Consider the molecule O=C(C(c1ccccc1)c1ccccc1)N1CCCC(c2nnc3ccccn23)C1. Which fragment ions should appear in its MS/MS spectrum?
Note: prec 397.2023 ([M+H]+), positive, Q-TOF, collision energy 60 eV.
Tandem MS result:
Abundant (>30%) at m/z 174.1034 167.0865 165.0706 152.0628.
Less abundant (5-30%) at m/z 203.1304 172.0879 166.0780 146.0720 134.0717 133.0640 132.0564 93.0453.
